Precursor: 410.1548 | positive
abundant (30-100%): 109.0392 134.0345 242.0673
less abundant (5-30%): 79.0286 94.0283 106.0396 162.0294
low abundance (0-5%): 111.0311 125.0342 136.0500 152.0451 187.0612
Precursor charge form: [M+H]+. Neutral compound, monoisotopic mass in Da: 409.1474. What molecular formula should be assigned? C17H18F3N7O2. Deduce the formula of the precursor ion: C17H19F3N7O2+. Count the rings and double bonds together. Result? 11. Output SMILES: Cc1c(C(=O)N2CCN(CC(F)(F)F)CC2)cnn1-c1nn2cccc2c(=O)[nH]1. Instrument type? Orbitrap ID-X. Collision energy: NCE 60.
